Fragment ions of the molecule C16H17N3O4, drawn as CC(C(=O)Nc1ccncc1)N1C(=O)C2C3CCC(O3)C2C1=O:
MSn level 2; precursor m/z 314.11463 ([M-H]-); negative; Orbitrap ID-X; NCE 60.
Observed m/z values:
big peaks (> 30 %): m/z 166.05116	122.02488
mid-size peaks (5–30 %): m/z 138.05629	93.04575	41.99830
small peaks (≤ 5 %): m/z 146.02506	110.02487
